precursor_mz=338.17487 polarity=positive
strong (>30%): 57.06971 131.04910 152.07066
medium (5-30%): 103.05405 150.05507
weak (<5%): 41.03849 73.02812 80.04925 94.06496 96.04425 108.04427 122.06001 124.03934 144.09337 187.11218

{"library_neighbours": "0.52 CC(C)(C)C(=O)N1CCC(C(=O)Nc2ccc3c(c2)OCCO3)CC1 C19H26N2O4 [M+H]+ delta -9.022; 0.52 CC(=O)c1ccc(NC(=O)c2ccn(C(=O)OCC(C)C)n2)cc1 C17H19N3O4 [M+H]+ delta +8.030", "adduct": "[M+H]+", "formula": "C21H23NO3", "rdbe": "11", "class": "Cinnamic acid amides", "groups": "amide; benzene ring", "smiles": "CC(C)(C)c1ccc(C=CC(=O)Nc2ccc3c(c2)OCCO3)cc1", "instrument": "Orbitrap ID-X", "collision_energy": "NCE 60%"}
